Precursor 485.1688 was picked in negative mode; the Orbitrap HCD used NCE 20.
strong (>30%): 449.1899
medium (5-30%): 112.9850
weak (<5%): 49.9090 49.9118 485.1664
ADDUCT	[M+Cl]-
CANDIDATE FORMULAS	C21H25F3N6O2 (+0.6 ppm), C17H30F4N2O7 (+1.1 ppm), C19H36ClN4O2PS (+2.0 ppm), C25H33Cl2FN2 (-2.4 ppm), C19H31FN2O9 (-4.4 ppm); 94 CHNOPSFCl formulas within 5 ppm
FORMULA	C21H25F3N6O2
CLASS	Organoheterocyclic compounds > Pyridopyrimidines
SMILES	CCC(=O)N1CCC(Nc2ncnc3c2CN(c2cnc(OC)c(C(F)(F)F)c2)CC3)C1
NAME	Leniolisib
